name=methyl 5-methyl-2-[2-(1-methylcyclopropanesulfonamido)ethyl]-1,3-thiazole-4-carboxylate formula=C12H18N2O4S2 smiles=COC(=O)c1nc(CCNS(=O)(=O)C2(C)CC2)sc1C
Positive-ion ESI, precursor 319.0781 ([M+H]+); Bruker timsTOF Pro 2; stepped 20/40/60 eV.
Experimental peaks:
98.9905 63
140.0168 167
152.0170 133
194.0638 174
214.9948 80
287.0526 999
305.0631 96
319.0785 351
